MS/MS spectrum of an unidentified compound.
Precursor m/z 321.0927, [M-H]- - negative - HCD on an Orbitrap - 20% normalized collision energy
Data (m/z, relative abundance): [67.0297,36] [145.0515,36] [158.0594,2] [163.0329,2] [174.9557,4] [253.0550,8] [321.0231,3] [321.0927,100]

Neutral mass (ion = [M-H]-): 321.0927 + 1.0073 = 322.1000 Da.
Formula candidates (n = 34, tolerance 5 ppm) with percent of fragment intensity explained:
C16H14N6S -0.3 ppm, 96%
C10H13F3N6O3 -0.5 ppm, 96%
C15H16ClFN4O +1.0 ppm, 96%
C13H12F2N6O2 +3.1 ppm, 96%
Candidate C16H14N6S preferred (-0.3 ppm, RDBE 13); candidates such as C10H13F3N6O3 achieve the same coverage only with more heteroatom kinds.
Product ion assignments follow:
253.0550 C13H9N4S-, loss of C3H4N2
145.0515 C7H5N4-, loss of C9H8N2S
67.0297 C3H3N2-, loss of C13H10N4S
Structural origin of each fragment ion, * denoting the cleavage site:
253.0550 *C(CNc1ncnc2ncccc12)c1ccsc1
145.0515 *Nc1ncnc2ncccc12
67.0297 *n1cccn1
So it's c1cnc2ncnc(NCC(c3ccsc3)n3cccn3)c2c1, which fits C16H14N6S.
